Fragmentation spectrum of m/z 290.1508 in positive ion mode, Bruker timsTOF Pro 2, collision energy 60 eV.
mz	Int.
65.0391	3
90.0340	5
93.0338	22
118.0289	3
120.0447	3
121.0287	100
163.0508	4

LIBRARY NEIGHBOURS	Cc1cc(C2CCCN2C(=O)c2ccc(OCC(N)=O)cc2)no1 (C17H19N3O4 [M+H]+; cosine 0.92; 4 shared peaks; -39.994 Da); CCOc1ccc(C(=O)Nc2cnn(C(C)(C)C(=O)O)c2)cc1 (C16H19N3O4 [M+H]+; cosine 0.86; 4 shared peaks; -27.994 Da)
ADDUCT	[M+H]+
CANDIDATE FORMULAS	C7H21ClFN7O2 (+2.1 ppm), C15H19N3O3 (+3.1 ppm), C12H23ClF3NO (+5.2 ppm), C10H17F2N7O (-9.5 ppm); 20 CHNOPSFCl formulas within 10 ppm
FORMULA	C15H19N3O3
PRECURSOR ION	C15H20N3O3+
SMILES	CCC(CC)NC(=O)COc1ccc(-c2nnco2)cc1
NAME	2-[4-(1,3,4-oxadiazol-2-yl)phenoxy]-N-(pentan-3-yl)acetamide
